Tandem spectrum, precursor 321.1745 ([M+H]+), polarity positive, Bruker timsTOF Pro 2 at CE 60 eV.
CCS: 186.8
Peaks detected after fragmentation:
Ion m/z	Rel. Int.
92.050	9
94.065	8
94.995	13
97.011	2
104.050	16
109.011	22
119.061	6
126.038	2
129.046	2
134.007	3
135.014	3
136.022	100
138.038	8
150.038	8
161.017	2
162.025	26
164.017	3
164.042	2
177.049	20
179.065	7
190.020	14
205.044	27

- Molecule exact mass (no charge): 320.1671
- What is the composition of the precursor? C16H25N4OS+
- List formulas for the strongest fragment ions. 205.044 C10H9N2OS+, 177.049 C9H9N2S+, 162.025 C8H6N2S+
- Assignment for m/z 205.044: C10H9N2OS+
- Neutral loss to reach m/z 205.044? C6H16N2
- What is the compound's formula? C16H24N4OS
- Unsaturation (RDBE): 7
- Which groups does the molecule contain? amide; primary amine; thiazole
- Output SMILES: Cc1nc(-c2cc(C(=O)NC(CN)C(C)(C)C)n(C)c2)cs1
